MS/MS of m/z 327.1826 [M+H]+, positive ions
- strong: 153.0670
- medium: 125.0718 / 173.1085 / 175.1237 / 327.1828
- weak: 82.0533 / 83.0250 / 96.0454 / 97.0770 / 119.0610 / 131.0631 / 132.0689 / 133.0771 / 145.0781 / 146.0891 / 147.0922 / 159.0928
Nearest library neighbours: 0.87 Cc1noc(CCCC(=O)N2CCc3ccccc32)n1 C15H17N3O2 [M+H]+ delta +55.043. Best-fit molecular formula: C18H22N4O2. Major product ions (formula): 175.1237 C11H15N2+; 173.1085 C11H13N2+; 153.0670 C7H9N2O2+; 133.0771 C8H9N2+; 125.0718 C6H9N2O+. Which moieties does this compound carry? amide; aniline nitrogen; benzene ring. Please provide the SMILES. C1CC1N1CCN(C(=O)CCCc2nc(C)no2)c2ccccc21. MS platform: Bruker timsTOF Pro 2. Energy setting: 20/40/60 eV combined. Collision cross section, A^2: 179.1.
